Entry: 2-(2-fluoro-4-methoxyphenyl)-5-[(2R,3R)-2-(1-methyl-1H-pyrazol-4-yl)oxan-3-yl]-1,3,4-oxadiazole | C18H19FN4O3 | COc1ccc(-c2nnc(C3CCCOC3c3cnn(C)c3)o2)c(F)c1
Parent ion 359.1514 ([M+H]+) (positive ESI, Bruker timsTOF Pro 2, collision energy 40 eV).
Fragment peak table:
n;mz;relative abundance;assignment
1;95.0610;23.7;
2;109.0405;10.7;
3;110.0480;7.9;
4;121.0772;3.0;
5;134.0728;3.0;
6;147.0925;5.7;
7;151.0451;11.8;
8;152.0516;36.9;
9;153.0361;100.0;
10;162.0670;3.2;
11;165.0668;3.7;
12;165.1033;7.3;
13;167.0629;4.2;C8H8FN2O+
14;178.0676;19.1;
15;190.0981;2.9;
16;193.0416;4.5;C9H6FN2O2+
17;221.0733;60.3;C11H10FN2O2+
18;232.0892;7.4;
19;249.1044;9.4;C13H14FN2O2+
20;341.1420;6.1;C18H18FN4O2+
CCS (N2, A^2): 182.0
